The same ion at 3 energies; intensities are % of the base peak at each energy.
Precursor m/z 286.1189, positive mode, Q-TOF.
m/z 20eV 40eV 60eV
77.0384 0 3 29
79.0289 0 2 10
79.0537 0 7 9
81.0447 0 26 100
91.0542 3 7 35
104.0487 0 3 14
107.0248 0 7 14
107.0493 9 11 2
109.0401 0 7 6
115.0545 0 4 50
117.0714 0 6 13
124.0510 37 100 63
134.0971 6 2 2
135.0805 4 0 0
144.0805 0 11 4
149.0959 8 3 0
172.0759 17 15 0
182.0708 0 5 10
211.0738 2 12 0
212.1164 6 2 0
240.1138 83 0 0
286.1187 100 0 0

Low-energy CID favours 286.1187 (C15H16N3O3+), whereas high-energy CID favours 81.0447 (C4H5N2+).
adduct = [M+H]+
fragments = 240.1138 C14H14N3O+; 172.0759 C11H10NO+; 144.0805 C10H10N+; 124.0510 C5H6N3O+; 117.0714 C9H9+; 115.0545 C9H7+; 107.0493 C7H7O+; 107.0248 C5H3N2O+
formula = C15H15N3O3
smiles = n1ccc(C(=O)NC(CC)(C(=O)O)c2ccccc2)cn1
